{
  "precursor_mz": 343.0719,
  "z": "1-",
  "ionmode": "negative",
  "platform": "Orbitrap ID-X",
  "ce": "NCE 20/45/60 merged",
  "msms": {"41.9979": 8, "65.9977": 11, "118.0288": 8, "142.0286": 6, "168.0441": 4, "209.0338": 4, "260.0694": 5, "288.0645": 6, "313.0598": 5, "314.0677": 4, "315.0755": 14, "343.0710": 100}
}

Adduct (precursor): [M-H]-. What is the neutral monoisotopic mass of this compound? 344.0797. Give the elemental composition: C20H12N2O4. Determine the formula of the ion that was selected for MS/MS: C20H11N2O4-. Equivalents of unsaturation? 16. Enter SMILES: N#Cc1c(-c2ccc3c(c2)OCO3)c2c([nH]c1=O)-c1ccccc1OC2.
